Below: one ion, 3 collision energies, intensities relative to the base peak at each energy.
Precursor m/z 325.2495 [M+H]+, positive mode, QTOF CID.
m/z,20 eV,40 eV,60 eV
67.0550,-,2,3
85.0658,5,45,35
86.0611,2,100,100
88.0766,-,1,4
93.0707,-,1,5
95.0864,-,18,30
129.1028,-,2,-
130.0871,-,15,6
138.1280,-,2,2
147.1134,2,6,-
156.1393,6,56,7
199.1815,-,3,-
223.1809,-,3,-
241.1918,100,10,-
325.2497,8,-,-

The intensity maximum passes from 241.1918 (C13H25N2O2+) at low energy to 86.0611 (C4H8NO+) at high energy.
Formula: C18H32N2O3
Smiles: C1CCCCC12CN(CCOC1CCCCO1)CCN2C(C)=O
